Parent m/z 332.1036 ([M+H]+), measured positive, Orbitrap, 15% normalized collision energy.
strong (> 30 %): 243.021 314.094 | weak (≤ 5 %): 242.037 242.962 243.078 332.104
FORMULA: C18H18ClNO3
FRAGMENTS: 314.094 C18H17ClNO2+, 243.021 C14H8ClO2+, 242.037 C14H9ClNO+
NEUTRAL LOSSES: H2O (water) to 314.094
RDBE: 10
SMILES: C(CC)(CO)NC(=O)c1ccccc1C(=O)c1ccc(Cl)cc1
